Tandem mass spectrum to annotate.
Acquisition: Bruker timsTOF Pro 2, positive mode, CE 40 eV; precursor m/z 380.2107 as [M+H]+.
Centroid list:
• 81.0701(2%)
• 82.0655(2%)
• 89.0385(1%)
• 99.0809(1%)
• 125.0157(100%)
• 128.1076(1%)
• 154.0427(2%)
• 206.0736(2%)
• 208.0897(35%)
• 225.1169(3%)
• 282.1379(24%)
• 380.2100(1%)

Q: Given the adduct [M+H]+, what is the neutral mass? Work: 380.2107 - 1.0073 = 379.2034 Da.
Formula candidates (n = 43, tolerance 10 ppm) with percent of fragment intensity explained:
C20H30ClN3O2 +2.0 ppm, 100%
C18H29N5O2S -2.0 ppm, 100%
C19H30N3O3P +2.5 ppm, 100%
C18H26FN5O3 +3.8 ppm, 100%
Tie-break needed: C20H30ClN3O2 = C18H29N5O2S on fragment coverage. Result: C20H30ClN3O2 (+2.0 ppm, RDBE 7).
Fragment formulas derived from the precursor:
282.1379 C14H21ClN3O+, loss of C6H10O
208.0897 C12H15ClN+, loss of C8H16N2O2
125.0157 C7H6Cl+, loss of C13H25N3O2; chlorobenzyl
Pieces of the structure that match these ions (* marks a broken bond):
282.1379 *NCC(=O)NC1CCN(Cc2ccc(Cl)cc2)CC1
208.0897 *C1CCN(Cc2ccc(Cl)cc2)CC1
125.0157 *Cc1ccc(Cl)cc1
Verdict: CC(C)CCC(=O)NCC(=O)NC1CCN(Cc2ccc(Cl)cc2)CC1 (formula C20H30ClN3O2).
